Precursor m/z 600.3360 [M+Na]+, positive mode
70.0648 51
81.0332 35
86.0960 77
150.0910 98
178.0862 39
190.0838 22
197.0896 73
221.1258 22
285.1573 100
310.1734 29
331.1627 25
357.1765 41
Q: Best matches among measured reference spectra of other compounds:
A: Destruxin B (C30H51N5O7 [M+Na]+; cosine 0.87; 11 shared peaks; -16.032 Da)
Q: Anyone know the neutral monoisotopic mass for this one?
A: 577.3475
Q: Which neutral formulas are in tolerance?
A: C29H47N5O7 (-1.3 ppm), C30H48F5N3S (-3.7 ppm), C21H47F3N9O4P (+4.7 ppm); 104 CHNOPSFCl formulas within 5 ppm
Q: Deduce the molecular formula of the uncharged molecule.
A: C29H47N5O7
Q: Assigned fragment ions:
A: 86.0960 C5H12N+; 70.0648 C4H8N+
Q: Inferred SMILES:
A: O=C1NC(C(C)CC)C(=O)N(C)C(C(C)C)C(=O)N(C)C(C)C(=O)NCCC(=O)OC(CC=C)C(=O)N2CCCC12
Q: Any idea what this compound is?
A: Destruxin A
Q: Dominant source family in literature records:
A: Clavicipitaceae
Q: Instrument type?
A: Orbitrap ID-X
Q: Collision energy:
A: 60% (normalized)
